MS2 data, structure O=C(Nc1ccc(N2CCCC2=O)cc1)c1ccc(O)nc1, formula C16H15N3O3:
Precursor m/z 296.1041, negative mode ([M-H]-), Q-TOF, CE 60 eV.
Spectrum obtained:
175.0860=51, 94.0300=999, 93.0212=52
CCS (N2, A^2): 181.6
